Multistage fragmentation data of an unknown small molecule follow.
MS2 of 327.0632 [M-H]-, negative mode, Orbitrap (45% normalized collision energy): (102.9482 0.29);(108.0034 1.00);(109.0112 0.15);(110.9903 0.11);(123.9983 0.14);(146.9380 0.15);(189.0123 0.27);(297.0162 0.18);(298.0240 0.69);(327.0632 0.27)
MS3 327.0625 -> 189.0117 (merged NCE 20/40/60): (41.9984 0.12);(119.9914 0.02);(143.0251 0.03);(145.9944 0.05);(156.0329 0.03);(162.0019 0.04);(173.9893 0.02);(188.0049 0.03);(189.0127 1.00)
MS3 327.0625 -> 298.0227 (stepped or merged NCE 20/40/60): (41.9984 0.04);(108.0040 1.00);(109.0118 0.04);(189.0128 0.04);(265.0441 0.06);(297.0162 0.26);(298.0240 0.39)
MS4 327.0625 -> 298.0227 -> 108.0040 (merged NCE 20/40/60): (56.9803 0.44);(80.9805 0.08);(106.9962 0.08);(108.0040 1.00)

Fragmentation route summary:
C17H15N2OS2- -(C8H10S)-> C9H5N2OS-
C17H15N2OS2- -(C2H5)-> C15H10N2OS2- -(C9H6N2OS)-> C6H4S-
{"formula": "C17H16N2OS2", "smiles": "CCSc1cccc(C(=O)Nc2ccc3nc(C)sc3c2)c1"}
